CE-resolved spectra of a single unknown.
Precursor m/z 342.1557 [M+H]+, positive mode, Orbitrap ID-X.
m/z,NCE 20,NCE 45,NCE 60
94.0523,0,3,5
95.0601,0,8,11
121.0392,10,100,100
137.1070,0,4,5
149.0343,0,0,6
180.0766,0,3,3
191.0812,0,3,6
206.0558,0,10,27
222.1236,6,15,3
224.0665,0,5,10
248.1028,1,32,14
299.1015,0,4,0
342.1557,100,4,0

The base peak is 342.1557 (C17H20N5O3+) when the collision energy is low and 121.0392 (C6H5N2O+) when it is high.
{"formula": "C17H19N5O3", "smiles": "CCCn1c(C(=O)Nc2cccnc2)cc2c(=O)n(C)c(=O)n(C)c21"}
